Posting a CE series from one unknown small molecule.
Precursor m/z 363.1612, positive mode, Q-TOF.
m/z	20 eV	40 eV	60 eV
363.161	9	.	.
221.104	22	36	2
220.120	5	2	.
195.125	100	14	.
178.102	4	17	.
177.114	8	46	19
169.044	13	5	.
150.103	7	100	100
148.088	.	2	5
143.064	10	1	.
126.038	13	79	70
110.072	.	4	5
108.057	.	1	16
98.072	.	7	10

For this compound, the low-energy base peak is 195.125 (C9H15N4O+) and the high-energy base peak is 150.103 (C8H12N3+).
{"adduct": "[M+H]+", "fragments": "221.104 C10H13N4O2+; 195.125 C9H15N4O+; 177.114 C9H13N4+; 169.044 C7H9N2OS+; 150.103 C8H12N3+; 143.064 C6H11N2S+; 126.038 C6H8NS+; 108.057 C5H6N3+", "formula": "C16H22N6O2S", "smiles": "Cc1csc(C(C)NC(=O)NC2CCCN(c3ccn(C)n3)C2=O)n1"}
